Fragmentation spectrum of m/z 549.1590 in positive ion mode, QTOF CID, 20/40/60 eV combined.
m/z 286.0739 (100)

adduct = [2M+Na]+
neutral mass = 263.0841
formula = C11H13N5OS
